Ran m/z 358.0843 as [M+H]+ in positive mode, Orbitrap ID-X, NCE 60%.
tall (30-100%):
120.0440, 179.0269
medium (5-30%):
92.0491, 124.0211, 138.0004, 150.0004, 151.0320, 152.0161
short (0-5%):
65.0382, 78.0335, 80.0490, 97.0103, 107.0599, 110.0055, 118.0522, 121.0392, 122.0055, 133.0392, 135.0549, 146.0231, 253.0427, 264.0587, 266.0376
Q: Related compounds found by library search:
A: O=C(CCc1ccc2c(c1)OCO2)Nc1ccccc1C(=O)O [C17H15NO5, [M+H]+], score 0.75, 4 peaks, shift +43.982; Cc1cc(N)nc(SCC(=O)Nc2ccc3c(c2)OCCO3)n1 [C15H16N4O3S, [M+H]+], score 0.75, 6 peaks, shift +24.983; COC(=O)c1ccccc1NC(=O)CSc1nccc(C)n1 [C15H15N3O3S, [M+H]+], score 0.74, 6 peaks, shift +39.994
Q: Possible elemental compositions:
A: C10H9F6N7O (-0.7 ppm), C20H11F4NO (-1.8 ppm), C21H7N7 (+2.0 ppm), C17H15N3O4S (-3.7 ppm), C12H18ClF6NS (+4.9 ppm); 57 CHNOPSFCl formulas within 5 ppm
Q: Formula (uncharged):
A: C17H15N3O4S
Q: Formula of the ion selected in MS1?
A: C17H16N3O4S+
Q: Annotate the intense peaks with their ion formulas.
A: 179.0269 C8H7N2OS+; 151.0320 C7H7N2S+; 120.0440 C7H6NO+
Q: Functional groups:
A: ester; amide; methoxy; nitrile; thioether; benzene ring; pyridine
Q: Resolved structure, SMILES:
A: COC(=O)c1ccccc1NC(=O)CSc1[nH]c(=O)cc(C)c1C#N
